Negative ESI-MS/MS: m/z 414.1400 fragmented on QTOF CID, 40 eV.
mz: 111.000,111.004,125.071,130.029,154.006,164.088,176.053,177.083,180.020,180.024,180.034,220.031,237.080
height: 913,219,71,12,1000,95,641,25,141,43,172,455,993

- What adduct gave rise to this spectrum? [M-H]-
- Candidate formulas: C22H23ClFN3O2 (+2.4 ppm), C19H24ClF6N (-6.9 ppm), C20H31ClNO2PS (-7.0 ppm); 145 CHNOPSFCl formulas within 10 ppm
- Provide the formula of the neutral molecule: C22H23ClFN3O2
- Please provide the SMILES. N1(C(=O)NC2CC2c2cccc(F)c2)CCCN(C(=O)c2ccc(Cl)cc2)CC1
- Identify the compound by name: 4-(4-chlorobenzoyl)-N-[(1R,2S)-2-(3-fluorophenyl)cyclopropyl]-1,4-diazepane-1-carboxamide
